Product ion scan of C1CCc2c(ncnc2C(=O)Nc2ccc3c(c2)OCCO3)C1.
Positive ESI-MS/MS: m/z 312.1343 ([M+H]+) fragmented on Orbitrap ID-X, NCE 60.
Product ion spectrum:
m/z | intensité % | attribution
79.0541 | 75 | C6H7+
106.0650 | 26 | C7H8N+
107.0126 | 11 | C6H3O2+
133.0759 | 100 | C8H9N2+
161.0709 | 29 | C9H9N2O+
162.0549 | 13 | C9H8NO2+
238.0977 | 18 | C14H12N3O+
294.1239 | 26 | C17H16N3O2+
